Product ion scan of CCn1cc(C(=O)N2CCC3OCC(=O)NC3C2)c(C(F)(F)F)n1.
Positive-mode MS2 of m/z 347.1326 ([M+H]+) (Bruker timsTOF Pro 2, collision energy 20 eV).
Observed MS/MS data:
163.0114; 37 / 191.0436; 906 /
279.1252; 56 / 327.1277; 999 /
347.1333; 615
Collision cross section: 172.4
